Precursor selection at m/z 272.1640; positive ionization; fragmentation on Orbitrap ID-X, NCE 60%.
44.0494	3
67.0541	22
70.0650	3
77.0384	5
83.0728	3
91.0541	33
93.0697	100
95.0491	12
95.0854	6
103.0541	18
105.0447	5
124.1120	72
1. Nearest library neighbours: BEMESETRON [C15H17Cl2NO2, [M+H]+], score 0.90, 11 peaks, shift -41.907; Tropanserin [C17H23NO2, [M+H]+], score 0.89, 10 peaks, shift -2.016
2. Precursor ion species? [M+H]+
3. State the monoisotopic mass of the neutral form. 271.1572
4. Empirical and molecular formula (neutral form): C17H21NO2
5. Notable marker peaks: 77.0384 = phenyl; 70.0650 = pyrrolinium (proline/pyrrolidine immonium)
6. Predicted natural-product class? Alkaloids > Ornithine alkaloids > Tropane alkaloids
7. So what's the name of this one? Atropamine (Apoatropin)
8. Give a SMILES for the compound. C=C(C(=O)OC1CC2CCC(C1)N2C)c1ccccc1
